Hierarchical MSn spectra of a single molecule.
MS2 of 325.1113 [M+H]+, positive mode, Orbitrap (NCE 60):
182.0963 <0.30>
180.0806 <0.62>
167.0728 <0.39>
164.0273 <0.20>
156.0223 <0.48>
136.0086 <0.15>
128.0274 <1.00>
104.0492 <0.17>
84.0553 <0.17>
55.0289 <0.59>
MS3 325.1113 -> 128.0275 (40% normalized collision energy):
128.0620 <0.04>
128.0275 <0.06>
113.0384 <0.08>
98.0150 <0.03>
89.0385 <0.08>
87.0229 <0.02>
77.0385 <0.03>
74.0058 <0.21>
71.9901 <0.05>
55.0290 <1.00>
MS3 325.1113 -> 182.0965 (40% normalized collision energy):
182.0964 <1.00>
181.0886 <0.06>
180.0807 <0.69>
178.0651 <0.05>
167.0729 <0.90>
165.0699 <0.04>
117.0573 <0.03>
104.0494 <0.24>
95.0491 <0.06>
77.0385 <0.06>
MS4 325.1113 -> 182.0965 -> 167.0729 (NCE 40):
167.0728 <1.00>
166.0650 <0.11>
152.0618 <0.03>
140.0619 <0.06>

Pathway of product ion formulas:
C17H17N4OS+ -(C13H11NO)-> C4H6N3S+
C17H17N4OS+ -(C4H5N3OS)-> C13H12N+ -(CH3)-> C12H9N+
1. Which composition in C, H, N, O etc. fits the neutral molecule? C17H16N4OS
2. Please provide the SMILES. C(=O)(CSc1nncn1C)N(c1ccccc1)c1ccccc1
3. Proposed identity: 2-[(4-methyl-4H-1,2,4-triazol-3-yl)sulfanyl]-N,N-diphenylacetamide
